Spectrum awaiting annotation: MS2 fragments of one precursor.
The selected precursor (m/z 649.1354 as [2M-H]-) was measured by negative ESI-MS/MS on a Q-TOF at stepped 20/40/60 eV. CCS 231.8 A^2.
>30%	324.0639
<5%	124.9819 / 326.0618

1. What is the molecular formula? C15H16ClNO5
2. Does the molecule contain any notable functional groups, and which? carboxylic acid, amide, benzene ring, aryl chloride
3. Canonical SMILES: c1c(C(=O)NC2CCC(C(=O)O)CC2)cc2c(c1Cl)OCO2
